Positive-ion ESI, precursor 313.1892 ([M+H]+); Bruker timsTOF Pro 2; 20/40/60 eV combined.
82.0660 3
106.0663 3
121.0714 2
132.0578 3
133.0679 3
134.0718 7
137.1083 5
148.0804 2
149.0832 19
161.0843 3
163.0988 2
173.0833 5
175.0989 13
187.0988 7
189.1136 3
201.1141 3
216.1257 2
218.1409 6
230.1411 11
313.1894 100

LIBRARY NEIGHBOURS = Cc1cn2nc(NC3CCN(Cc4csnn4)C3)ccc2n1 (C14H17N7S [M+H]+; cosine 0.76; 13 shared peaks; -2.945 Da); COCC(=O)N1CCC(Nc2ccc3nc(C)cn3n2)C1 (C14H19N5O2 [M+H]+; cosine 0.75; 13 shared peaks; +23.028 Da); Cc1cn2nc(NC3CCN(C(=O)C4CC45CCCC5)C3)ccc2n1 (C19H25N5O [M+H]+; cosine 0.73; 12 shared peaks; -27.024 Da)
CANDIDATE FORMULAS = C15H20N8 (+2.7 ppm), C12H24N8S (-8.1 ppm), C14H27F3N2S (-8.9 ppm), C9H25ClN8O2 (+9.7 ppm); 23 CHNOPSFCl formulas within 10 ppm
FORMULA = C15H20N8
FRAGMENTS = 230.1411 C12H16N5+; 175.0989 C9H11N4+; 149.0832 C7H9N4+
SMILES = Cc1cn2nc(NC3CCN(Cc4cnnn4C)C3)ccc2n1
